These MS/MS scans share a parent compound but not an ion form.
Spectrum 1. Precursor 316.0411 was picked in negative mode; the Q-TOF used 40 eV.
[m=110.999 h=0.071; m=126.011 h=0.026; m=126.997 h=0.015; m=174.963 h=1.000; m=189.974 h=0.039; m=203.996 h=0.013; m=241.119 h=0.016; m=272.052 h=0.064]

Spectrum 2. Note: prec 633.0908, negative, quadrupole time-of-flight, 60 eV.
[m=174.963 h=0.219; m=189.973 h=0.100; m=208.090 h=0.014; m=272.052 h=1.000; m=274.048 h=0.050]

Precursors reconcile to 317.0484 from 316.0411 as [M-H]-; 317.0490 from 633.0908 as [2M-H]-.
Best-fit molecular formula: C13H16ClNO4S. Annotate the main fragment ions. from the [M-H]- precursor, 272.052 C12H15ClNO2S-; 189.974 C6H5ClNO2S-; 174.963 C6H4ClO2S-; 110.999 C6H4Cl-. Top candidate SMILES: CCC1C(C(=O)O)CCN1S(=O)(=O)c1cccc(Cl)c1.
